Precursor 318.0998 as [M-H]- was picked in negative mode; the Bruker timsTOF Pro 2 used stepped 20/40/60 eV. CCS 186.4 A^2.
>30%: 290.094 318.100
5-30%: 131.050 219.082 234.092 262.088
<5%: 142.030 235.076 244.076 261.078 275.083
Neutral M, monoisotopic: 319.1069
What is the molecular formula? C17H13N5O2
Q: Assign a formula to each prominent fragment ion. 234.092 C16H12NO-; 142.030 C9H4NO-; 131.050 C9H7O-
Which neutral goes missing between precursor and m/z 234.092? CN4O
Which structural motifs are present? amide; benzene ring; furan
In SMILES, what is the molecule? Cc1cccc2cc(C(=O)Nc3cccc(-c4nnn[nH]4)c3)oc12
